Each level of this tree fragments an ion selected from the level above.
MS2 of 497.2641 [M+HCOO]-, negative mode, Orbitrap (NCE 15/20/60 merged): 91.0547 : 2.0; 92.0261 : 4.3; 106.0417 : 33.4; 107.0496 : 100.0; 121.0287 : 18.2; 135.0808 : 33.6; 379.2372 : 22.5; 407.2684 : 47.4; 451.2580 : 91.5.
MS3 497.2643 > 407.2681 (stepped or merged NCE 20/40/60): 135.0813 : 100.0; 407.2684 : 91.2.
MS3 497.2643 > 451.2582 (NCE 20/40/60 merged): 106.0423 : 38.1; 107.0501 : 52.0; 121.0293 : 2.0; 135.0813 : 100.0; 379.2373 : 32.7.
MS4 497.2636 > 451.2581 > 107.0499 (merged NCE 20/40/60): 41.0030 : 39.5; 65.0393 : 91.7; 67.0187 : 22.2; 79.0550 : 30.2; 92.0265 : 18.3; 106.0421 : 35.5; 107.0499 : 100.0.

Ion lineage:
C28H37N2O6- -(C2H2O4)-> C26H35N2O2-
C28H37N2O6- -(CH2O2)-> C27H35N2O4- -(C20H28N2O3)-> C7H7O-
MolecularFormula: C27H36N2O4
NPClassifier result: Terpenoids > Diterpenoids
Chemical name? Repaglinide
Compound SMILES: CCOc1cc(CC(=O)NC(CC(C)C)c2ccccc2N2CCCCC2)ccc1C(=O)O
Detected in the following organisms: Salvia regla
